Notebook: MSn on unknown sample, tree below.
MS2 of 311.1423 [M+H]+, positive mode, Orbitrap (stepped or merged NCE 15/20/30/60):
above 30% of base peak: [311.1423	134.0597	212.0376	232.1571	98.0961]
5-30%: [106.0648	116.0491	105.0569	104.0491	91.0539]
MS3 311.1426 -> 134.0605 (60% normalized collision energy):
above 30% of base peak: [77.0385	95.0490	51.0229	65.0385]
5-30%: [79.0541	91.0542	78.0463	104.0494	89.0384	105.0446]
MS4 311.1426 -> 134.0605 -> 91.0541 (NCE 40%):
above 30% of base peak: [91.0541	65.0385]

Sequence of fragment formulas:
C15H23N2O3S+ -(C7H15NO2S)-> C8H8NO+ -(CHNO)-> C7H7+
What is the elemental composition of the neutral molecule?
C15H22N2O3S
Output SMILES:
CC1CCN(C(=O)c2ccccc2N(C)S(C)(=O)=O)CC1
